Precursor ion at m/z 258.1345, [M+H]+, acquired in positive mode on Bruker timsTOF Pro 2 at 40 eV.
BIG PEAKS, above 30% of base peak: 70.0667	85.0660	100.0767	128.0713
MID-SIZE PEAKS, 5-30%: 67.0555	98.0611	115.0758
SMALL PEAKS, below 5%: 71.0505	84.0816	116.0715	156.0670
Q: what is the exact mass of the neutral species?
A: 257.1263
Q: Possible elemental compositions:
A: C9H20FNO6 (-0.9 ppm), C8H15F4N5 (+3.4 ppm), C12H19NO5 (+3.5 ppm), C10H21F2NO2S (+4.3 ppm), C13H20FNOS (+8.8 ppm); 11 CHNOPSFCl formulas within 10 ppm
Q: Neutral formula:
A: C12H19NO5
Q: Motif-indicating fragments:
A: 70.0667 = pyrrolinium (proline/pyrrolidine immonium)
Q: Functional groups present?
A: carboxylic acid, amide, pyrrolidine
Q: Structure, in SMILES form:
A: C(=O)(O)C1CCCN1C(=O)COCC1CCCO1
